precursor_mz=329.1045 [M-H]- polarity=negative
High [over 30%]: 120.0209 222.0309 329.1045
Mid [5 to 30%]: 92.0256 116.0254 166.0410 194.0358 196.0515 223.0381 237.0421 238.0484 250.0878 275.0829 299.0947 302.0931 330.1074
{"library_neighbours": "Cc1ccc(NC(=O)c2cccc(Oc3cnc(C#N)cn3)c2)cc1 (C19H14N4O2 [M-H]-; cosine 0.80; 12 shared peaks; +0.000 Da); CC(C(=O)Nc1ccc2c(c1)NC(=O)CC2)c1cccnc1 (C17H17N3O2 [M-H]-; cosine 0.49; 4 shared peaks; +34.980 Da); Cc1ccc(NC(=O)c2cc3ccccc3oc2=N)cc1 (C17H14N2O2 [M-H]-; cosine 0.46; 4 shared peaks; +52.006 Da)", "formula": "C19H14N4O2", "name": "N-benzyl-3-[(5-cyanopyrazin-2-yl)oxy]benzamide", "smiles": "N#Cc1cnc(Oc2cccc(C(=O)NCc3ccccc3)c2)cn1", "instrument": "Bruker timsTOF Pro 2", "collision_energy": "20/40/60 eV combined", "ccs": "175.9"}
